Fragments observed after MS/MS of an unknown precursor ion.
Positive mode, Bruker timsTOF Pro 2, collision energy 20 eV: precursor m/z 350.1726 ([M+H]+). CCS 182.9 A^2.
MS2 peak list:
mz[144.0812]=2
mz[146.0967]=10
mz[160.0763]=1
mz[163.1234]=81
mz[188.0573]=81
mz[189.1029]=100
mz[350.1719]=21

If [M+H]+ is correct, the neutral compound is 350.1726 - 1.0073 = 349.1653 Da.
51 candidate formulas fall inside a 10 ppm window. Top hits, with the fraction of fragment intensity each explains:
C18H19N7O +0.6 ppm, 100%
C15H20FN7O2 -2.7 ppm, 100%
C16H24N5O2P -4.1 ppm, 100%
C17H24ClN5O -4.6 ppm, 100%
Result: C18H19N7O (+0.6 ppm, RDBE 13). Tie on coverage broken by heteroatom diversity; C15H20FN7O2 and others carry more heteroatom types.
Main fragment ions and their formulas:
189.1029 C11H13N2O+, loss of C7H7N5
188.0573 C8H6N5O+, loss of C10H14N2
163.1234 C10H15N2+, loss of C8H5N5O
146.0967 C10H12N+, loss of C8H8N6O
Structural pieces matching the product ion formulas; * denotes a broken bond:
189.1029 *C(=O)N1CCC(c2ccncc2)CC1
188.0573 *C(=O)Nc1cccnc1-n1cncn1
163.1234 *N1CCC(c2ccncc2)CC1
146.0967 *CCC(CC*)c1ccncc1
Best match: c1(C2CCN(C(=O)Nc3cccnc3-n3cncn3)CC2)ccncc1 [C18H19N7O]
